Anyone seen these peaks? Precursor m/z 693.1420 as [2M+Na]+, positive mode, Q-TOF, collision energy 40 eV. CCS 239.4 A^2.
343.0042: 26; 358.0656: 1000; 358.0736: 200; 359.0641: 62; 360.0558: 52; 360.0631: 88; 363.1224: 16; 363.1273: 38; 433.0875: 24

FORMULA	C15H17N3O2S2
FRAGMENTS	358.0656 C15H17N3NaO2S2+
